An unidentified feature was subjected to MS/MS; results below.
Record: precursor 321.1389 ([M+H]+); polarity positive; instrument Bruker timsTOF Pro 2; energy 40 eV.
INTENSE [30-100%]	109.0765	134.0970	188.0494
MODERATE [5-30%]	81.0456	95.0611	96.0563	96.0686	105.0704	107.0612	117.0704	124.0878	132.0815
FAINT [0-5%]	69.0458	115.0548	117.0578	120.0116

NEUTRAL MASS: 320.1307
PRECURSOR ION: C15H21N4O2S+
FRAGMENTS: 134.0970 C9H12N+; 132.0815 C9H10N+; 124.0878 C6H10N3+; 109.0765 C6H9N2+; 107.0612 C6H7N2+; 105.0704 C8H9+; 95.0611 C5H7N2+; 81.0456 C4H5N2+
FORMULA: C15H20N4O2S
RDBE: 8
GROUPS: sulfonamide, benzene ring, pyrazole
SMILES: O=S(=O)(NCCCn1cccn1)N1CCc2ccccc2C1
NAME: N-[3-(1H-pyrazol-1-yl)propyl]-1,2,3,4-tetrahydroisoquinoline-2-sulfonamide
